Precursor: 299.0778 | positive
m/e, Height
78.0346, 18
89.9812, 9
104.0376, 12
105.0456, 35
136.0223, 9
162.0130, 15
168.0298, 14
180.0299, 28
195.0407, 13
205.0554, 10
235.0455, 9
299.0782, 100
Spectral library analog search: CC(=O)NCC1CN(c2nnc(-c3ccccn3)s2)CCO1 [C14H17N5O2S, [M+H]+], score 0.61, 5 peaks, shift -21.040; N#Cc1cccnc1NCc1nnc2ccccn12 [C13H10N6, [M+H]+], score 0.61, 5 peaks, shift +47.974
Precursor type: [M+H]+
Chemical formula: C12H12F2N4OS
Degrees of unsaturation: 8
Functional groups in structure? pyridine, morpholine
Output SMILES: FC(F)C1CN(c2nnc(-c3ccccn3)s2)CCO1
MS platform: Bruker timsTOF Pro 2
Which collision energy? 40 eV
CCS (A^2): 160.5
